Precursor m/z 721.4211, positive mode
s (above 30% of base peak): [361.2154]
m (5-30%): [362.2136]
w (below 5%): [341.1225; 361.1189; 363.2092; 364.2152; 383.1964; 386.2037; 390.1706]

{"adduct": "[2M+H]+", "neutral_mass": "360.2083", "formula": "C17H32N2O4S", "fragments": "361.2154 C17H33N2O4S+", "instrument": "Bruker timsTOF Pro 2", "collision_energy": "20 eV", "ccs": "262.2"}
